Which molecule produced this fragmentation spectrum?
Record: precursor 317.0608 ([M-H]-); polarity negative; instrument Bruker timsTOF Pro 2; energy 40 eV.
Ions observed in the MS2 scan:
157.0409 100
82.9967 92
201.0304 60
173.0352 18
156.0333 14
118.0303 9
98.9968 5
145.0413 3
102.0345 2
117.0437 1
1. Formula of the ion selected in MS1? C15H13N2O4S-
2. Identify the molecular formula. C15H14N2O4S
3. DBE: 10
4. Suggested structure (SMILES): c1cc(NC(=O)c2cccs2)cc(C(=O)NCC(=O)OC)c1
